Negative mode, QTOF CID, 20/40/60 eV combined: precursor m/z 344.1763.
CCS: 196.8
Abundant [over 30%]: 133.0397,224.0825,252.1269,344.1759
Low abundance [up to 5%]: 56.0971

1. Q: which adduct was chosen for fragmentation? [M-H]-
2. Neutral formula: C22H23N3O
3. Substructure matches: amide, aniline nitrogen, benzene ring, pyridine
4. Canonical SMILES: CCC(C(=O)Nc1ccc(NCc2ccccn2)cc1)c1ccccc1
